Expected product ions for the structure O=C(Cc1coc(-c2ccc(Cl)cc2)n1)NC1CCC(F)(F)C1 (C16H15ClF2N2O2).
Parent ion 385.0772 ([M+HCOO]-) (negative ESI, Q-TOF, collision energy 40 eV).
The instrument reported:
<mz>235.0274 339.0708 234.0202 319.0651 95.0245 123.0194 192.0231 154.0073</mz>
<rel>1.000 0.894 0.640 0.398 0.152 0.123 0.053 0.024</rel>
<ann>"C11H8ClN2O2-" "C16H14ClF2N2O2-" "" "C16H13ClFN2O2-" "C4H3N2O-" "C5H3N2O2-" "" ""</ann>
